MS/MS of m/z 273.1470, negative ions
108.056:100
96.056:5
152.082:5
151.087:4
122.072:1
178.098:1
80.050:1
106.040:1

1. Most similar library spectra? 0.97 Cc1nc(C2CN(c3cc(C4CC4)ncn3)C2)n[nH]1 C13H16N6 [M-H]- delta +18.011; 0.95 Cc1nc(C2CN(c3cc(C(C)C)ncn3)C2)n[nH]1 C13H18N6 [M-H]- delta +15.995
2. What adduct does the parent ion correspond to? [M-H]-
3. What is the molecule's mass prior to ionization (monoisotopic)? 274.1542
4. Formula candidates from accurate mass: C13H18N6O (+0.2 ppm), C15H21F3O (-0.6 ppm), C13H26N2S2 (+2.0 ppm), C18H20F2 (+3.5 ppm), C12H22F4O2 (-4.8 ppm); 7 CHNOPSFCl formulas within 5 ppm
5. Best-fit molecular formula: C13H18N6O
6. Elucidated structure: COCc1nc(C)cc(N2CC(c3n[nH]c(C)n3)C2)n1
7. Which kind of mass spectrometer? Orbitrap ID-X
8. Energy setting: 60% (normalized)
